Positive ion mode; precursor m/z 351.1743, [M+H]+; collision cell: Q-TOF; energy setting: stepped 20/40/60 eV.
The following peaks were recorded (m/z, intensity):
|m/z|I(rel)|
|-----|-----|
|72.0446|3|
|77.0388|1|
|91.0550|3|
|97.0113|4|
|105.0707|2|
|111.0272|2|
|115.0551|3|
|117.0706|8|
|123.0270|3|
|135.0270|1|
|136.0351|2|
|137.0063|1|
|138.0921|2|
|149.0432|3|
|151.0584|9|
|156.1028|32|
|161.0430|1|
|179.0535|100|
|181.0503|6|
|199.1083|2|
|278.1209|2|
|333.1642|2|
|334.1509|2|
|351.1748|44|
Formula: C18H26N2O3S
Smiles: CC1CCc2c(C(=O)NCC3CCC(C(=O)N(C)C)O3)csc2C1
